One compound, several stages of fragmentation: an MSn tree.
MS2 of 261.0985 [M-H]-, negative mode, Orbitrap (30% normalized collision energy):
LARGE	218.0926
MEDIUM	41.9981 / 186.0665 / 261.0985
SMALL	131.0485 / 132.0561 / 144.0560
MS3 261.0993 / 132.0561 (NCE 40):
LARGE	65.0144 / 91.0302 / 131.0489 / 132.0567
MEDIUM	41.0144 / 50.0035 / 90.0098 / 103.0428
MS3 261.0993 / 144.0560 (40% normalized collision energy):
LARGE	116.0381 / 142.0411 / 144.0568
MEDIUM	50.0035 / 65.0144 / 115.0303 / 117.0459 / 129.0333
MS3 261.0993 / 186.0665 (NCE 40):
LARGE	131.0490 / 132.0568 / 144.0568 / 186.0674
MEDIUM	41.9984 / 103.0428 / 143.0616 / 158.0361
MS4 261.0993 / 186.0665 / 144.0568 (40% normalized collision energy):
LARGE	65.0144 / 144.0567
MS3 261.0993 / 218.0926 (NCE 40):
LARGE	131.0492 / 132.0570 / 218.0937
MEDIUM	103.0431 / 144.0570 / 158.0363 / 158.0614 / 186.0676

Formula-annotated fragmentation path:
C12H13N4O3-, minus C5H7NO3 gives C7H6N3-
C12H13N4O3-, minus C4H7NO3 gives C8H6N3-
C12H13N4O3-, minus C2H5NO2 gives C10H8N3O-, minus C2H2O gives C8H6N3-
C12H13N4O3-, minus CHNO gives C11H12N3O2-
- Give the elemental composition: C12H14N4O3
- Which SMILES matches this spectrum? COCCC(=O)Nc1ccc2[nH]nc(C(N)=O)c2c1
